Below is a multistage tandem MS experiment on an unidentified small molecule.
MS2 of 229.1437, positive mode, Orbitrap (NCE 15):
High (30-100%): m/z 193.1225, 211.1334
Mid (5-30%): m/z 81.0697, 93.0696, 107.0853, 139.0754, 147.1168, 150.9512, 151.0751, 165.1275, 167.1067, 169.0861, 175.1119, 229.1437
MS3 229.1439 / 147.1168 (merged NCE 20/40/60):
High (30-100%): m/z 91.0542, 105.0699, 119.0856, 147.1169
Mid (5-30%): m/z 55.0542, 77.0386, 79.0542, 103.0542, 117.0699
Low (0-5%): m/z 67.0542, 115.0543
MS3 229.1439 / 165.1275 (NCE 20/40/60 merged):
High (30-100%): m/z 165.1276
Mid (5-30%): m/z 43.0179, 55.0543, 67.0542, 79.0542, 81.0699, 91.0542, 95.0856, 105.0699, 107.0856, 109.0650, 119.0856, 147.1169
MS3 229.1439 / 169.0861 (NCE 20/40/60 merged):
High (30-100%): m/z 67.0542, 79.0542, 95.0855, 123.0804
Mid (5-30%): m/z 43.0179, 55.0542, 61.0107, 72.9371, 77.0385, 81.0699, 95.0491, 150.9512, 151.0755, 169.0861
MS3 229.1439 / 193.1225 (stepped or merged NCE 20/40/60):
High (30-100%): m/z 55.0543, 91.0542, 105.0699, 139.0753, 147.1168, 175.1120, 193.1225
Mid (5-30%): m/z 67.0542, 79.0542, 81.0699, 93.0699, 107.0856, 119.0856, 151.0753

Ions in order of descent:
C12H21O4+, minus CH6O4 gives C11H15+
C12H21O4+, minus CH4O3 gives C11H17O+
C12H21O4+, minus C3H8O gives C9H13O3+
C12H21O4+, minus H4O2 gives C12H17O2+
1. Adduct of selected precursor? [M+H]+
2. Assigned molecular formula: C12H20O4
3. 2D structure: CC1=C(CCCCC(O)C(C)O)COC1=O
